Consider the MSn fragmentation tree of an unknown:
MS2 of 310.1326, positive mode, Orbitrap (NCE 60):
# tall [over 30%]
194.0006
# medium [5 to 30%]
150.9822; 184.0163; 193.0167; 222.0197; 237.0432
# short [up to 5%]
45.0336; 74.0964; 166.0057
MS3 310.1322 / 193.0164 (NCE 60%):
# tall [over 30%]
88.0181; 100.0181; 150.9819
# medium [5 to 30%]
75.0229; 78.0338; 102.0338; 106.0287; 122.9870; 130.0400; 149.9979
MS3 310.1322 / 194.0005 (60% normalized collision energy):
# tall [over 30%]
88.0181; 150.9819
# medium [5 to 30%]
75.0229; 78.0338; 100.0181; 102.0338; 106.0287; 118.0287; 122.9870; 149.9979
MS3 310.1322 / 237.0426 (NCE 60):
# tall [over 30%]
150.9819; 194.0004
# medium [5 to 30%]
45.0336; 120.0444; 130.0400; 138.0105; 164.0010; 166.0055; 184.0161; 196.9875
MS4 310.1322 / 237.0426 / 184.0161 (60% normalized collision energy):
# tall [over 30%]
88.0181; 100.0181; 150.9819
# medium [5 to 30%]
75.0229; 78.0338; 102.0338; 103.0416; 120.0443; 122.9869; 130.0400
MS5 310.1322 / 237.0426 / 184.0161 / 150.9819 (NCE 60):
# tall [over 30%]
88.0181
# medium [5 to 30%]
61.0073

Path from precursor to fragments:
C15H21ClN3O2+, minus C6H15NO gives C9H6ClN2O+
C15H21ClN3O2+, minus C6H16N2 gives C9H5ClNO2+
C15H21ClN3O2+, minus C4H11N gives C11H10ClN2O2+, minus C3H3N gives C8H7ClNO2+, minus CH5O gives C7H2ClNO+
adduct	[M+H]+
formula	C15H20ClN3O2
smiles	CCN(CC)CCNC(=O)c1cc(C#N)c(Cl)cc1OC
